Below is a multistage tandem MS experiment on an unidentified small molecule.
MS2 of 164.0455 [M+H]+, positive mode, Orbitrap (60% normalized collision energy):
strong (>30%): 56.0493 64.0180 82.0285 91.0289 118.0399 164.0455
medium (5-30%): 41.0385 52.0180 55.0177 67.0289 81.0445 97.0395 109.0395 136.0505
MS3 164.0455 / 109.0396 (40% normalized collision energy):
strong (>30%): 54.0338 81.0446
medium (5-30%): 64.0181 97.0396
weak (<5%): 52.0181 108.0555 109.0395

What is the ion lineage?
C7H6N3O2+, minus C2HNO gives C5H5N2O+
formula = C7H5N3O2
smiles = c1cnc2nc(C(=O)O)cn2c1
